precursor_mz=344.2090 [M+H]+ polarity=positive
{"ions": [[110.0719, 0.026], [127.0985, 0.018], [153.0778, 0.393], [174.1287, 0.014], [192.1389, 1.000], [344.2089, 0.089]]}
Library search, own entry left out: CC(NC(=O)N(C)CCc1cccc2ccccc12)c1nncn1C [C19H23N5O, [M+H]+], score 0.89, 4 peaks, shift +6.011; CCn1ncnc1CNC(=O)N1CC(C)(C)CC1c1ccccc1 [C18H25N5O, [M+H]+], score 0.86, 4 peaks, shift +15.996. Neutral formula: C18H25N5O2. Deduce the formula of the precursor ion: C18H26N5O2+. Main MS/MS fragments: 192.1389 C12H18NO+; 153.0778 C6H9N4O+. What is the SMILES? CCn1ncnc1CNC(=O)N1CCC(c2ccccc2)C(CO)C1. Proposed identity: (3R,4R)-N-[(1-ethyl-1H-1,2,4-triazol-5-yl)methyl]-3-(hydroxymethyl)-4-phenylpiperidine-1-carboxamide. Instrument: Bruker timsTOF Pro 2. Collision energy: 20 eV. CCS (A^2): 184.5.
